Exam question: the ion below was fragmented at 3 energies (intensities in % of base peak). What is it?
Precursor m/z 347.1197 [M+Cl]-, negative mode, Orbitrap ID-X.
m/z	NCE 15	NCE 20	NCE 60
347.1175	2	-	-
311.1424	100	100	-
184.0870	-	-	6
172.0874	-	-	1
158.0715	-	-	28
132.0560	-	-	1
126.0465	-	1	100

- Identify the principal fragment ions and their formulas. 311.1424 C16H16FN6-
- Write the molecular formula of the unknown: C16H17FN6
- 2D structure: Cc1ncnc(N2CCN(c3nc4ccccc4[nH]3)CC2)c1F
